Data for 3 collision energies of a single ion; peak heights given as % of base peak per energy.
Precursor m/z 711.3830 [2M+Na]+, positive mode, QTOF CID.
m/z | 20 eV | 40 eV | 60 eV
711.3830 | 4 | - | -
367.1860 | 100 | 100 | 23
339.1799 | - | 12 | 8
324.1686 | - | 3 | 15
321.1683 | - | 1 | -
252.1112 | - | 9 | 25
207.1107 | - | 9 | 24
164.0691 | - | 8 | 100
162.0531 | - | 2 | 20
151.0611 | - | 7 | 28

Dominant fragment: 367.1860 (C17H24N6NaO2+) at low energy, 164.0691 (C7H11NNaO2+) at high energy.
Fragments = 367.1860 C17H24N6NaO2+; 207.1107 C9H16N2NaO2+; 164.0691 C7H11NNaO2+; 162.0531 C7H9NNaO2+; 151.0611 C6H7N4O+
Formula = C17H24N6O2
Name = 2-{3-hydroxy-1-[1-(4-methylphenyl)-1H-1,2,3,4-tetrazol-5-yl]piperidin-3-yl}-N,N-dimethylacetamide
Smiles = Cc1ccc(-n2nnnc2N2CCCC(O)(CC(=O)N(C)C)C2)cc1
